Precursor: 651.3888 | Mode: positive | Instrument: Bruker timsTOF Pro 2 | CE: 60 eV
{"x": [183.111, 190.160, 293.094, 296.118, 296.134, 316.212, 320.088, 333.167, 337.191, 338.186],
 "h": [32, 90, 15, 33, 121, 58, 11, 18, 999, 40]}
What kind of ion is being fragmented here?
[2M+Na]+
What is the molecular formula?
C19H26N2O2
Annotated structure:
c1cccc(CCC(C)NC(=O)C(C)(C)c2c(C)noc2C)c1
